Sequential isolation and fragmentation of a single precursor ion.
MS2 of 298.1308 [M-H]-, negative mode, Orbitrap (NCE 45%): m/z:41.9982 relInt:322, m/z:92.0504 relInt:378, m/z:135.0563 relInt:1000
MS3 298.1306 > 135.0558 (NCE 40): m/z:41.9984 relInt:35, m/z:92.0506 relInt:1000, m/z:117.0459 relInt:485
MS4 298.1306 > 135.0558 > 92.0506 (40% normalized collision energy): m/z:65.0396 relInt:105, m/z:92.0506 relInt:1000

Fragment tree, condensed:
C15H16N5O2- -(C8H9N3O)-> C7H7N2O- -(CHNO)-> C6H6N-
Formula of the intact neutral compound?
C15H17N5O2
SMILES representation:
Cn1nnc2c1CC(C(=O)Nc1ccc(C(N)=O)cc1)CC2
